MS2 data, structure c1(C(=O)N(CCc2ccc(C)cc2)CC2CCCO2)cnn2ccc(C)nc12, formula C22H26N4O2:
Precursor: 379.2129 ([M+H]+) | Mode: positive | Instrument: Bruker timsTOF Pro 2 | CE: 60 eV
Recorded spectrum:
	78.0348   3
	105.0455   11
	132.0562   17
	160.0511   100
Collision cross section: 191.0
